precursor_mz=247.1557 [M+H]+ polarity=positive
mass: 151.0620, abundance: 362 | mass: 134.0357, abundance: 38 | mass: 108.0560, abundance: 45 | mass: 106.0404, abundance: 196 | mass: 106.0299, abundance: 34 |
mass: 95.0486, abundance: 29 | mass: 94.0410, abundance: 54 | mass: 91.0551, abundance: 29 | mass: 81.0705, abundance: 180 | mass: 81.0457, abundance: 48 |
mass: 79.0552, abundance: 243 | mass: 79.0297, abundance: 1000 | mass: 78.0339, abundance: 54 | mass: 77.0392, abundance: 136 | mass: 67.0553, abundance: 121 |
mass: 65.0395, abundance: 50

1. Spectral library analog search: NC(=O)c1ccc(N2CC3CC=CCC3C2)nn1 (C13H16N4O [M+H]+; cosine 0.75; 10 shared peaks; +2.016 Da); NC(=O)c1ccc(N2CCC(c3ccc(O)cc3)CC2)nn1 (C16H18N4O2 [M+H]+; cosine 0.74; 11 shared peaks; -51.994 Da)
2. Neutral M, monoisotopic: 246.1481
3. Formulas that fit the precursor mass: C13H18N4O (+1.5 ppm), C10H19FN4O2 (-3.2 ppm), C11H23N2O2P (-5.2 ppm), C8H18F4N4 (+6.8 ppm), C12H22O5 (+6.9 ppm); 7 CHNOPSFCl formulas within 10 ppm
4. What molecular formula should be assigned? C13H18N4O
5. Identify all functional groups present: amide; pyrrolidine
6. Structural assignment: NC(=O)c1ccc(N2CCC3CCCCC32)nn1
7. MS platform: Bruker timsTOF Pro 2
8. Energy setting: 60 eV
9. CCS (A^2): 158.4
